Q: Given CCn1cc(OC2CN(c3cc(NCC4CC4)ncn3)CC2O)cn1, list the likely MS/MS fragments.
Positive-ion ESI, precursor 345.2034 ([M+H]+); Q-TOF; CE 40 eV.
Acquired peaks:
> 123.0676 20 "C5H7N4+"
> 161.0831 23 "C8H9N4+"
> 163.0988 150 "C8H11N4+"
> 175.0988 27 "C9H11N4+"
> 177.1146 91 "C9H13N4+"
> 217.1457 999 "C12H17N4+"
> 291.1568 38 "C13H19N6O2+"
> 345.2048 32 "C17H25N6O2+"
